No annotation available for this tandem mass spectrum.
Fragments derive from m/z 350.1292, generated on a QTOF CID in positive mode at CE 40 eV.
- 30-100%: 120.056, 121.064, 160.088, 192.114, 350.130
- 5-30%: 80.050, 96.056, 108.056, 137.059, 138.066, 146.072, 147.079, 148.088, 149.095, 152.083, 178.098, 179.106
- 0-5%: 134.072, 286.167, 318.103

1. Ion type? [M+H]+
2. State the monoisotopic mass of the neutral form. 349.1209
3. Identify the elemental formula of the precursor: C15H20N5O3S+
4. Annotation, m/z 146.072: C8H8N3+
5. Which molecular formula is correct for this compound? C15H19N5O3S
6. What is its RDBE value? 9
7. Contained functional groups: methoxy; aniline nitrogen; sulfonamide; pyridine; pyrrolidine; pyrimidine
8. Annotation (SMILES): COC1CC(CNS(=O)(=O)c2ccncc2)N(c2ccncn2)C1
